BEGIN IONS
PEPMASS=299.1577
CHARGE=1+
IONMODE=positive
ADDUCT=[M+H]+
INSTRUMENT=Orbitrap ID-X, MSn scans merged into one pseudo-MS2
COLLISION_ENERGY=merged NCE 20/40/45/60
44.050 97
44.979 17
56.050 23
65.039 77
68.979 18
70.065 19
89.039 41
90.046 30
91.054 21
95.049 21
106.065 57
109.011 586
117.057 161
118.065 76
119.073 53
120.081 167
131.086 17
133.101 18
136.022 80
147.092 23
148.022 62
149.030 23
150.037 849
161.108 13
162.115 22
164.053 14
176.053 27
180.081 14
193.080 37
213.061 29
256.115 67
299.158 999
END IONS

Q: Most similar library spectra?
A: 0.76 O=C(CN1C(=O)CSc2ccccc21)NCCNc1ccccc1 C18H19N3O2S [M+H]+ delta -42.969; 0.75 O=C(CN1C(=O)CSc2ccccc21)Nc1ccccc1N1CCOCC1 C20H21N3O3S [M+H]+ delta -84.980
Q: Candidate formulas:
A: C18H22N2S (+0.2 ppm), C17H24ClFO (+1.5 ppm), C8H20F2N8S (+1.5 ppm), C14H25ClF2O2 (-2.3 ppm), C10H26N4O2S2 (+2.4 ppm); 12 CHNOPSFCl formulas within 5 ppm
Q: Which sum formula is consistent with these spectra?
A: C18H22N2S
Q: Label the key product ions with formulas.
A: 150.037 C8H8NS+; 120.081 C8H10N+; 117.057 C8H7N+; 109.011 C6H5S+; 44.050 C2H6N+
Q: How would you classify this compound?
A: Diazinanes / Piperazines
Q: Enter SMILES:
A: Cc1ccc(Sc2ccccc2N2CCNCC2)c(C)c1
Q: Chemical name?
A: Vortioxetine
